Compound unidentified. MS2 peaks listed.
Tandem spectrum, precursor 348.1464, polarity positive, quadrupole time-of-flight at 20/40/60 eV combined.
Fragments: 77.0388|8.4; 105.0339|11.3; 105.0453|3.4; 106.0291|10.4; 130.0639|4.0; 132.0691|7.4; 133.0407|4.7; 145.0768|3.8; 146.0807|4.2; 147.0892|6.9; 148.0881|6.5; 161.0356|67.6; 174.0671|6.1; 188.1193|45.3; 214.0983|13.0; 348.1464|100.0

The [M+H]+ assignment implies a neutral mass of 348.1464 - 1.0073 = 347.1391 Da.
63 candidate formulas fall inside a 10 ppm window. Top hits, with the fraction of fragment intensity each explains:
C16H18FN5O3 -0.7 ppm, 95%
C10H19FN9O2P +2.3 ppm, 95%
C19H17N5O2 +2.6 ppm, 95%
Equal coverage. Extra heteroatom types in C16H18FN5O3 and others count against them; C19H17N5O2 stands (+2.6 ppm, RDBE 14).
Annotated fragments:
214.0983 C12H12N3O+, loss of C7H6N2O
188.1193 C11H14N3+, loss of C8H4N2O2
161.0356 C8H5N2O2+, loss of C11H13N3
133.0407 C7H5N2O+, loss of C12H13N3O
105.0453 C6H5N2+, loss of C13H13N3O2
105.0339 C7H5O+, loss of C12H13N5O
77.0388 C6H5+, loss of C13H13N5O2; phenyl
The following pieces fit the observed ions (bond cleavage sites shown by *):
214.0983 *C(=O)Nc1ccc(-n2nc(C)cc2C)cc1
188.1193 *Nc1ccc(-n2nc(C)cc2C)cc1
161.0356 *C(=O)c1cc(-c2ccco2)[nH]n1
133.0407 *c1cc(-c2ccco2)[nH]n1
Record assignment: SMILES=Cc1cc(C)n(-c2ccc(NC(=O)c3cc(-c4ccco4)[nH]n3)cc2)n1; formula=C19H17N5O2
